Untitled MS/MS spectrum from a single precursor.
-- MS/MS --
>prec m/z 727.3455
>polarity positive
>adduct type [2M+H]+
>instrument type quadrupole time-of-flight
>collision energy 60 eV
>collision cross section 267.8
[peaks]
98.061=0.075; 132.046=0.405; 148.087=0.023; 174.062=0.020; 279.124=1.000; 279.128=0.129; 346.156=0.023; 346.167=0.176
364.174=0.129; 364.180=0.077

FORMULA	C20H21N5O2
SMILES	Cc1nn(C)c2ncc(C(=O)Nc3cccc(CN4CCCC4=O)c3)cc12
